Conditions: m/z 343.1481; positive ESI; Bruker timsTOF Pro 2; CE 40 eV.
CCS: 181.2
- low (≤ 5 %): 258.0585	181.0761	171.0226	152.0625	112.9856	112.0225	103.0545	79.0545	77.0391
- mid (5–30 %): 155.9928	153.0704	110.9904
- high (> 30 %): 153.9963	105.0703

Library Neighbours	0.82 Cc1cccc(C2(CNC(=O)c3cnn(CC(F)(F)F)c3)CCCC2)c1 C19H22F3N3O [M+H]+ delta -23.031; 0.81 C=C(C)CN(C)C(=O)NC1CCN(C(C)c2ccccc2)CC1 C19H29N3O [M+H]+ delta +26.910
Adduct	[M+H]+
Neutral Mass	342.1402
Candidate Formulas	C19H22N2O2S (+1.8 ppm), C16H20F2N2O4 (+5.0 ppm), C13H22ClF3N4O (-7.6 ppm), C12H23FN2O8 (-8.8 ppm), C16H18N6O3 (-9.4 ppm); 65 CHNOPSFCl formulas within 10 ppm
Formula	C19H22N2O2S
Fragments	153.9963 C6H4NO2S+; 110.9904 C5H3OS+; 105.0703 C8H9+; 103.0545 C8H7+; 79.0545 C6H7+
Diagnostic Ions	77.0391 = phenyl
Smiles	O=C(N)c1ccc(C(=O)N(CCc2ccccc2)C2CCCC2)s1
